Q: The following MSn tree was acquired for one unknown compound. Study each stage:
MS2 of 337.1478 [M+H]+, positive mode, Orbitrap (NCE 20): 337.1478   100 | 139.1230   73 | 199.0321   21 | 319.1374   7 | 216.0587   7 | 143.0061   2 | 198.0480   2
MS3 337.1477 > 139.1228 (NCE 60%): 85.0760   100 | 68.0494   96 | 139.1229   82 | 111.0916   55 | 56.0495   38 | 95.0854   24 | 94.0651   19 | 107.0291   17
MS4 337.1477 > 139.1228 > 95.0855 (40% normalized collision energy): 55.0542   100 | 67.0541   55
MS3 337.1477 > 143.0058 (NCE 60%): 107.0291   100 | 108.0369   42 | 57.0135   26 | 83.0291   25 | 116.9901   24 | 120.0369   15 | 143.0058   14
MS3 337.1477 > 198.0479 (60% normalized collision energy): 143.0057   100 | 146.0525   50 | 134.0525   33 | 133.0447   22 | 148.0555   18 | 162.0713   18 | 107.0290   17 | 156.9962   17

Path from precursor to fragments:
C18H23ClFN2O+ -(C10H8ClFO)-> C8H15N2+ -(CH4N2)-> C7H11+
C18H23ClFN2O+ -(C11H18N2O)-> C7H5ClF+
C18H23ClFN2O+ -(C8H13NO)-> C10H10ClFN+
Q: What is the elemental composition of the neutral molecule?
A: C18H22ClFN2O
Q: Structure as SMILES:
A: C1CC(C)(C#N)CCC1NC1CCOC1c1ccc(Cl)c(F)c1
